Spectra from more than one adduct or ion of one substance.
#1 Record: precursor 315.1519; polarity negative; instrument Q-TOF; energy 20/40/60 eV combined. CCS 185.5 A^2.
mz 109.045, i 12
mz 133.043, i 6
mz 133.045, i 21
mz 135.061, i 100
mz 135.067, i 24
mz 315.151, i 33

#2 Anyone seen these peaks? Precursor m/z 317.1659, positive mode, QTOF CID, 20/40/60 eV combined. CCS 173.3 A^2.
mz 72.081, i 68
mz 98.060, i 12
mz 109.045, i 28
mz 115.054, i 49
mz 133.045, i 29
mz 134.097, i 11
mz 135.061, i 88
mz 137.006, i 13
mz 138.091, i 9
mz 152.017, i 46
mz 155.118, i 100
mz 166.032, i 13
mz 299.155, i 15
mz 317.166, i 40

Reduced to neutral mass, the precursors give 316.1592 from 315.1519 as [M-H]-, 316.1586 from 317.1659 as [M+H]+.
So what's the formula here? C18H21FN2O2. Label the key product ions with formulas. from the [M+H]+ precursor, 155.118 C8H15N2O+, 135.061 C9H8F+, 133.045 C9H6F+, 115.054 C9H7+, 72.081 C4H10N+. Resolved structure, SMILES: O=C(CC=Cc1cccc(F)c1)NCC1CC(=O)N(C2CC2)C1. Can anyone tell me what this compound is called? N-[(1-cyclopropyl-5-oxopyrrolidin-3-yl)methyl]-4-(3-fluorophenyl)but-3-enamide.
